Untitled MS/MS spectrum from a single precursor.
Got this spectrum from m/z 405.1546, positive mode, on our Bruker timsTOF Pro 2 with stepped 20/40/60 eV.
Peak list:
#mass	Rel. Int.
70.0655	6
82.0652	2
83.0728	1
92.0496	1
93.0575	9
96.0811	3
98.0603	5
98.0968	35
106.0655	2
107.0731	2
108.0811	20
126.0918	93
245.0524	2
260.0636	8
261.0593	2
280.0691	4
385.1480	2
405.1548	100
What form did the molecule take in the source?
[M+H]+
State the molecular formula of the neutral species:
C20H19F3N4O2
Write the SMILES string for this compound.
CN1CCC(c2nc(-c3ccc(Oc4ccccc4C(F)(F)F)nc3)no2)CC1
Library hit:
5-[5-(1-methylpiperidin-4-yl)-1,2,4-oxadiazol-3-yl]-2-[2-(trifluoromethyl)phenoxy]pyridine
